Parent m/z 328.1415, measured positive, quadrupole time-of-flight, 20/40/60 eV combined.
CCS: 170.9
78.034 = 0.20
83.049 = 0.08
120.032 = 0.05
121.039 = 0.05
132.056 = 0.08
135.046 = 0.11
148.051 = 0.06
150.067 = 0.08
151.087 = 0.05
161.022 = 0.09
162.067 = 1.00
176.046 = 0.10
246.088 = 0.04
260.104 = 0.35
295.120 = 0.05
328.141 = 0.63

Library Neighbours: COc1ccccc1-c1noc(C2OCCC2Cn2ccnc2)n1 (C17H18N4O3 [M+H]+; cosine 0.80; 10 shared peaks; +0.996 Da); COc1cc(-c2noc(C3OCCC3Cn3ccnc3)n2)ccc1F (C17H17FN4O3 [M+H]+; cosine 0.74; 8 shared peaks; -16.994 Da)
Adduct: [M+H]+
Formula: C16H17N5O3
Fragments: 260.104 C13H14N3O3+; 176.046 C8H6N3O2+; 162.067 C8H8N3O+; 150.067 C7H8N3O+; 148.051 C7H6N3O+; 132.056 C7H6N3+; 83.049 C5H7O+; 78.034 C5H4N+
Smiles: COc1ncccc1-c1noc(C2OCCC2Cn2ccnc2)n1
